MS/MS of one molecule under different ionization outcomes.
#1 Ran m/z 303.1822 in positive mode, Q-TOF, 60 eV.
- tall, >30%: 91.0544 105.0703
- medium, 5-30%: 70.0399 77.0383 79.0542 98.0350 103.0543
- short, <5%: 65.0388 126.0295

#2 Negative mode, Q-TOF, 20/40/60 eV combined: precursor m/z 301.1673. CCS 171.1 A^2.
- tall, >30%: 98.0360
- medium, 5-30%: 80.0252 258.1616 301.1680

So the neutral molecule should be 302.1749 from 303.1822 as [M+H]+, 302.1746 from 301.1673 as [M-H]-.
1. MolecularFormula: C16H22N4O2
2. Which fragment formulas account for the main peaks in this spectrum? from the [M-H]- precursor, 98.0360 C3H4N3O-; 80.0252 C3H2N3-
3. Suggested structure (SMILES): CC(C)(C)C(Cc1ccccc1)NC(=O)Cn1cn[nH]c1=O
